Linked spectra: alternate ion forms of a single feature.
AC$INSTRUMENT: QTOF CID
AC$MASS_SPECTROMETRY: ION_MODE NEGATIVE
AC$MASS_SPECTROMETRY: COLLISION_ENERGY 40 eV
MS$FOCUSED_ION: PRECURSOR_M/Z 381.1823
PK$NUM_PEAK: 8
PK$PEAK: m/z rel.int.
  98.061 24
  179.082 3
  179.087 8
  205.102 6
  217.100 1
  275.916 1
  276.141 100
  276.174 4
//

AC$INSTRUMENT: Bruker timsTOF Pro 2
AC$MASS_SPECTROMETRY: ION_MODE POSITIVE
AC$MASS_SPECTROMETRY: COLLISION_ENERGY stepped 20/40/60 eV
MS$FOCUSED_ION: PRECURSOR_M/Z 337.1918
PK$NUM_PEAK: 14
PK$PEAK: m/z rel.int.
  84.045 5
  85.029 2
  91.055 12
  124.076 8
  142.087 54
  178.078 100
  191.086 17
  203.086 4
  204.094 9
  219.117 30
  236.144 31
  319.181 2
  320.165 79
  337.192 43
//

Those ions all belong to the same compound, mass 336.1841 from 381.1823 as [M+HCOO]-; 336.1845 from 337.1918 as [M+H]+.
{"formula": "C21H24N2O2", "fragments": "from the [M+H]+ precursor, 320.165 C21H22NO2+, 236.144 C17H18N+, 219.117 C17H15+, 178.078 C14H10+, 142.087 C7H12NO2+", "smiles": "NCC(O)CC(=O)NCC1CC2c3ccccc3C1c1ccccc12"}
